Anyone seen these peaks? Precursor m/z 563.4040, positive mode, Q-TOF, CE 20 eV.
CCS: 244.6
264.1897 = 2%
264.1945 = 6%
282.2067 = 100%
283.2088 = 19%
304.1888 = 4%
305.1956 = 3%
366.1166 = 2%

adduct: [2M+H]+
formula: C16H27NO3
precursor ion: C32H55N2O6+
fragments: 282.2067 C16H28NO3+, 264.1945 C16H26NO2+
groups: amide; alcohol; pyrrolidine
name: 1-(3-cyclopropyl-3-hydroxypyrrolidin-1-yl)-4-(oxan-4-yl)butan-1-one
smiles: O=C(CCCC1CCOCC1)N1CCC(O)(C2CC2)C1
